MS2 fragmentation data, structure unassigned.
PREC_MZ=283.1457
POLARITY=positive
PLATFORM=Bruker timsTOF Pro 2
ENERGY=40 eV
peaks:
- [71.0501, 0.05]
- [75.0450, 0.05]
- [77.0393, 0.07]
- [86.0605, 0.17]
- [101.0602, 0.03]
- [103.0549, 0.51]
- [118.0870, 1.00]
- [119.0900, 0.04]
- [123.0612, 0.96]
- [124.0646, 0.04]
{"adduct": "[M+H]+", "formula": "C14H19FN2O3", "groups": "methoxy, urea, benzene ring, aryl fluoride", "name": "1-[(1R)-1-(4-fluorophenyl)ethyl]-3-[(3RS,4RS)-4-methoxyoxolan-3-yl]urea", "smiles": "COC1COCC1NC(=O)NC(C)c1ccc(F)cc1"}
